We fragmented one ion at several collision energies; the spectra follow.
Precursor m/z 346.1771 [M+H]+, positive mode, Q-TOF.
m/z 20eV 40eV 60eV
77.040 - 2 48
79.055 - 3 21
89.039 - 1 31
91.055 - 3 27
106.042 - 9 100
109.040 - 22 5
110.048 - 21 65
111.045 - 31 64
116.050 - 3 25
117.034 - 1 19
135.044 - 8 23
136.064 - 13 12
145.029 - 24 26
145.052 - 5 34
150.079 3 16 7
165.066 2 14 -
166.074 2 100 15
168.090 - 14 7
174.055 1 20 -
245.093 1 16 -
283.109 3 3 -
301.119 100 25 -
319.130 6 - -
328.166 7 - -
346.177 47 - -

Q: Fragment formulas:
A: 301.119 C16H17N2O4+; 245.093 C13H13N2O3+; 174.055 C10H8NO2+; 168.090 C8H12N2O2+; 166.074 C8H10N2O2+; 165.066 C8H9N2O2+; 150.079 C8H10N2O+; 145.052 C9H7NO+
Q: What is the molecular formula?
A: C18H23N3O4
Q: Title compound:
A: N,N,4-trimethyl-3-{[5-(oxan-3-yl)-1,3,4-oxadiazol-2-yl]methoxy}benzamide
Q: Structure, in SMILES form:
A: Cc1ccc(C(=O)N(C)C)cc1OCc1nnc(C2CCCOC2)o1
